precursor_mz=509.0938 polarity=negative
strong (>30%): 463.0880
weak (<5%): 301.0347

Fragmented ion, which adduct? [M+HCOO]-. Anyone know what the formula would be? C21H20O12. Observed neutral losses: CH2O2 (formic acid from the adduct) to 463.0880. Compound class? Phenylpropanoids and polyketides > Flavonoids. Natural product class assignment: Shikimates and Phenylpropanoids / Flavonoids / Flavonols. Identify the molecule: Quercimeritrin. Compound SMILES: O=c1c(O)c(-c2ccc(O)c(O)c2)oc2cc(OC3OC(CO)C(O)C(O)C3O)cc(O)c12. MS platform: Orbitrap ID-X. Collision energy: NCE 15%.
